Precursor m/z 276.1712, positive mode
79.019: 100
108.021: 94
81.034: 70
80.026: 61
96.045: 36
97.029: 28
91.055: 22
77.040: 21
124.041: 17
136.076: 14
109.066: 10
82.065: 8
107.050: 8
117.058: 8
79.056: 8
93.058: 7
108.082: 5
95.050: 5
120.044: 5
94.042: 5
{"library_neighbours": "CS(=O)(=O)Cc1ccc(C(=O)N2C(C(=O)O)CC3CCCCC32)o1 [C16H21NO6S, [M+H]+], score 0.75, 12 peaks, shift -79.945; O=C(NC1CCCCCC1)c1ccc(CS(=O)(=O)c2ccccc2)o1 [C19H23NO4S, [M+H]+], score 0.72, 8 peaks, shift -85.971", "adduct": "[M+H]+", "formula": "C15H21N3O2", "precursor_ion": "C15H22N3O2+", "smiles": "o1c(CN2CCCC2)ccc1C(=O)NC(CC)CC#N", "instrument": "Bruker timsTOF Pro 2", "collision_energy": "60 eV", "ccs": "163.5"}
